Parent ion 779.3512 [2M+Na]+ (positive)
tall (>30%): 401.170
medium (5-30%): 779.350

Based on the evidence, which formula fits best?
C20H22N6O2
Instrument:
Bruker timsTOF Pro 2
CE:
20 eV
Collision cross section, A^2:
270.9
